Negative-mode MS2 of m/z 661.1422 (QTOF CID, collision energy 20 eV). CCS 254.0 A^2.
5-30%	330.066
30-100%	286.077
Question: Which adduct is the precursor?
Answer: [2M-H]-
Question: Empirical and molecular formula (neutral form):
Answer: C15H19Cl2NO3
Question: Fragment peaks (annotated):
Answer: 330.066 C15H18Cl2NO3-; 286.077 C14H18Cl2NO-
Question: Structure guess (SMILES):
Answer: CCC1(O)CCN(C(C(=O)O)c2cc(Cl)cc(Cl)c2)CC1
